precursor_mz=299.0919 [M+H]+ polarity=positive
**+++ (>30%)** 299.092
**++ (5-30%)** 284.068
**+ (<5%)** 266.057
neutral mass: 298.0841
formula: C17H14O5
fragments: 284.068 C16H12O5+
np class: Shikimates and Phenylpropanoids / Flavonoids
smiles: COc1cc2oc(-c3ccccc3)cc(=O)c2c(O)c1OC
name: Mosloflavone
reported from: Muntingia calabura, Mosla soochowensis, Mosla soochouensis, Mosla scabra and 2 more
instrument: Orbitrap ID-X
collision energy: NCE 20
